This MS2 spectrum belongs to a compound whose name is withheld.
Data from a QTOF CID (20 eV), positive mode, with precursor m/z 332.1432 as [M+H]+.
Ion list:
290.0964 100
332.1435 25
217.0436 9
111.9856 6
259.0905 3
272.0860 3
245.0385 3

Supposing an [M+H]+ ion, M works out to 332.1432 - 1.0073 = 331.1359 Da.
The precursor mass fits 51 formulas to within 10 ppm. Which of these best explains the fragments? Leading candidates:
C10H21N9S2 -0.6 ppm, 100%
C11H20F3N3O5 +1.3 ppm, 100%
C17H21N3O2S +1.4 ppm, 100%
C12H22ClN7S +4.0 ppm, 100%
C14H19F2N3O4 +4.7 ppm, 100%
C17H21N3O2S or C10H21N9S2? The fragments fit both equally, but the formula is C17H21N3O2S (+1.4 ppm, RDBE 9).
Given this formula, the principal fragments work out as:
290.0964 C14H16N3O2S+, loss of propene (C3H6)
272.0860 C14H14N3OS+, loss of C3H8O
259.0905 C14H15N2OS+, loss of C3H7NO
217.0436 C11H9N2OS+, loss of C6H13NO
111.9856 C4H2NOS+, loss of C13H20N2O
Fragment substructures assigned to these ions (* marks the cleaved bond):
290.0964 *N(C(=O)c1cscn1)c1ccc(CC(=O)N(C)C)cc1
259.0905 *Cc1ccc(N(C(=O)c2cscn2)C(C)C)cc1
217.0436 *Cc1ccc(N(*)C(=O)c2cscn2)cc1
111.9856 *C(=O)c1cscn1
So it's CC(C)N(C(=O)c1cscn1)c1ccc(CC(=O)N(C)C)cc1, which fits C17H21N3O2S.
